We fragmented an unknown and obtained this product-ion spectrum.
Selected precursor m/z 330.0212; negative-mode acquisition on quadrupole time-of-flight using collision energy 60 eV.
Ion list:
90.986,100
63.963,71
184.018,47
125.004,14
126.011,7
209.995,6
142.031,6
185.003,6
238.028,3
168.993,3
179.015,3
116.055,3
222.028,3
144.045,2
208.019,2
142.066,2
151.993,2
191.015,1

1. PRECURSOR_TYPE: [M-H]-
2. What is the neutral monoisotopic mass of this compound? 331.0281
3. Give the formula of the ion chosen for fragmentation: C13H13ClNO5S-
4. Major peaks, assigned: 238.028 C11H9ClNO3-, 209.995 C9H5ClNO3-, 184.018 C8H7ClNO2-, 142.031 C9H4NO-, 126.011 C6H5ClN-, 90.986 C2H3O2S-, 63.963 O2S-
5. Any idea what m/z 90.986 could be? C2H3O2S-
6. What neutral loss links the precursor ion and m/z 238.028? C2H4O2S
7. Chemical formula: C13H14ClNO5S
8. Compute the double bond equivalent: 7
9. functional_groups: ester, amide, methoxy, benzene ring, aryl chloride
10. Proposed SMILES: COC(=O)c1cc(NC(=O)C2CCS(=O)(=O)C2)ccc1Cl
11. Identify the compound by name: methyl 2-chloro-5-(1,1-dioxo-1lambda6-thiolane-3-amido)benzoate
